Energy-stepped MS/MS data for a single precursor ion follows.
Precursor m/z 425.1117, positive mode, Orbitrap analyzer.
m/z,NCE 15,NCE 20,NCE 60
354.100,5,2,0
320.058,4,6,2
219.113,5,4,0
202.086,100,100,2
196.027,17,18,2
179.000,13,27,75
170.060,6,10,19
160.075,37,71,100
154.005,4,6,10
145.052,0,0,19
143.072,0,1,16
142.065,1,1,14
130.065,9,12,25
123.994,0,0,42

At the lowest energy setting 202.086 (C12H12NO2+) is the base peak; at the highest, 160.075 (C10H10NO+) is.
Adduct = [M+H]+
Fragments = 202.086 C12H12NO2+; 170.060 C11H8NO+; 160.075 C10H10NO+; 143.072 C10H9N+; 142.065 C10H8N+; 130.065 C9H8N+; 123.994 C6H3ClN+
Formula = C20H17ClN6O3
Smiles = COC(=O)C(Cc1c[nH]c2ccccc12)NC(=O)c1ccc(Cl)cc1-n1cnnn1
